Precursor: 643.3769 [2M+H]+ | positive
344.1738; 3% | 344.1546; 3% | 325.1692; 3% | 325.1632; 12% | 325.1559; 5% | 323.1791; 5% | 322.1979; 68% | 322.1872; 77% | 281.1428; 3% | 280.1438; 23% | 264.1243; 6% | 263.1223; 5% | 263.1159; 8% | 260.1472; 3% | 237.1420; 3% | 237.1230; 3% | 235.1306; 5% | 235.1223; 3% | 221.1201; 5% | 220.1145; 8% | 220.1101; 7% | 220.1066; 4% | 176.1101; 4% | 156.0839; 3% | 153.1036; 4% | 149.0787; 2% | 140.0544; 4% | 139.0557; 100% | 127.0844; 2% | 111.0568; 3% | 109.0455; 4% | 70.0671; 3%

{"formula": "C17H24FN3O2", "smiles": "COc1cccc(CN2CCC3C(C2)NC(=O)N3C(C)C)c1F", "instrument": "Bruker timsTOF Pro 2", "collision_energy": "60 eV", "ccs": "239.8"}
